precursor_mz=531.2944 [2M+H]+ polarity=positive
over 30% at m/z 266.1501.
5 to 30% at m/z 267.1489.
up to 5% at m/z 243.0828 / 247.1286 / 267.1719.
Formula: C13H19N3O3
Instrument: Bruker timsTOF Pro 2
Collision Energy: 20 eV
